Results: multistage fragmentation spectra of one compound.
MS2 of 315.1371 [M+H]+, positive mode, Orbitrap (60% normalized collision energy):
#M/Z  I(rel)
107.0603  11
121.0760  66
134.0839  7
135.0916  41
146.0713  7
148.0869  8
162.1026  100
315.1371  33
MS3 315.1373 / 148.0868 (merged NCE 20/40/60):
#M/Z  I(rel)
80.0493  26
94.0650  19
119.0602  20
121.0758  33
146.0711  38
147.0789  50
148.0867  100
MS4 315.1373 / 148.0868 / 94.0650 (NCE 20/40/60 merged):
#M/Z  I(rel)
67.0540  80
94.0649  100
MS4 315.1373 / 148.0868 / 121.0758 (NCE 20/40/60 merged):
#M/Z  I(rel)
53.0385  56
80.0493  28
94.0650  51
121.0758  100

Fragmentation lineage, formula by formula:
C17H20ClN4+, minus C9H10ClN gives C8H10N3+, minus C2H2N2 gives C6H8N+
C17H20ClN4+, minus C9H10ClN gives C8H10N3+, minus CHN gives C7H9N2+
Formula	C17H19ClN4
Smiles	Clc1cccc(N2CCN(c3ncnc4c3CCC4)CC2)c1
